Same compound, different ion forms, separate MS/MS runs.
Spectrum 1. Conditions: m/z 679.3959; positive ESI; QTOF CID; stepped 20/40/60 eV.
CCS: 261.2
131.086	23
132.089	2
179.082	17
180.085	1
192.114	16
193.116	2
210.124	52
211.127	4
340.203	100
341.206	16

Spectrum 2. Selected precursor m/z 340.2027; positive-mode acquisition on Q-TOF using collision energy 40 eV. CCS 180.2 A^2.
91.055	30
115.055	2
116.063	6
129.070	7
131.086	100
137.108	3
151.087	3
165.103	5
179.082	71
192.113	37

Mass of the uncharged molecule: 339.1943 from 679.3959 as [2M+H]+; 339.1954 from 340.2027 as [M+H]+.
FORMULA	C20H25N3O2
FRAGMENTS	from the [2M+H]+ precursor, 340.203 C20H26N3O2+, 210.124 C10H16N3O2+, 192.114 C10H14N3O+, 179.082 C9H11N2O2+, 131.086 C10H11+
SMILES	CCc1n[nH]c(=O)c(C(=O)N(C)C2CCc3ccccc3C2)c1CC
NAME	5,6-diethyl-N-methyl-3-oxo-N-(1,2,3,4-tetrahydronaphthalen-2-yl)-2,3-dihydropyridazine-4-carboxamide
